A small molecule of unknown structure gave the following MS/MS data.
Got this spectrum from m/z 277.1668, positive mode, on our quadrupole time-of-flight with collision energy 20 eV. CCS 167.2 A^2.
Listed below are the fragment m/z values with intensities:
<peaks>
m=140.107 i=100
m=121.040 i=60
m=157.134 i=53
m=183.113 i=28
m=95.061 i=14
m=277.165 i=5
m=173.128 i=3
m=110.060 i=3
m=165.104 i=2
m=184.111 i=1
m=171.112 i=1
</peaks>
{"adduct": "[M+H]+", "neutral_mass": "276.1586", "precursor_ion": "C14H21N4O2+", "fragments": "183.113 C9H15N2O2+; 157.134 C8H17N2O+; 140.107 C8H14NO+; 121.040 C6H5N2O+; 95.061 C5H7N2+", "formula": "C14H20N4O2", "rdbe": "7", "smiles": "O=C(NCCN1CCCCCC1=O)Nc1cccnc1"}
